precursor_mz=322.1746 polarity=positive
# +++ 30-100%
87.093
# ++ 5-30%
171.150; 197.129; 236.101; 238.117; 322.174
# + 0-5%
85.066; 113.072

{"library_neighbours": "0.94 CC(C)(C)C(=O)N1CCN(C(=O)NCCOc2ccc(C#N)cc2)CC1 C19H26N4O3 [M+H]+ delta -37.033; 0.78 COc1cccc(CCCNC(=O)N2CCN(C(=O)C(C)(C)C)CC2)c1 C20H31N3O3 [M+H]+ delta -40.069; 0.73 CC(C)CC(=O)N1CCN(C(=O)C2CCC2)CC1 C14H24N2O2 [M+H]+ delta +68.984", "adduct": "[M+H]+", "neutral_mass": "321.1664", "formula": "C14H22F3N3O2", "fragments": "238.117 C9H15F3N3O+; 236.101 C9H13F3N3O+; 197.129 C10H17N2O2+; 171.150 C9H19N2O+; 113.072 C5H9N2O+; 87.093 C4H11N2+; 85.066 C5H9O+", "smiles": "CC(C)(C)C(=O)N1CCN(C(=O)NC2(C(F)(F)F)CC2)CC1", "instrument": "Bruker timsTOF Pro 2", "collision_energy": "20/40/60 eV combined", "ccs": "168.3"}
